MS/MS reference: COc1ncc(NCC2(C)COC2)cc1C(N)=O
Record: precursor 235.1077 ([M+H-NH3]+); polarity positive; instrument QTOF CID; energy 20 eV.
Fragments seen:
strong (>30%): 177.103 [C10H13N2O+] 235.108 [C12H15N2O3+]
medium (5-30%): 205.098 [C11H13N2O2+] 217.098 [C12H13N2O2+]
weak (<5%): 174.081 [C10H10N2O+] 189.102 [C11H13N2O+] 190.074 [C10H10N2O2+] 192.091 [C10H12N2O2+] 207.113 [C11H15N2O2+]
Collision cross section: 147.8
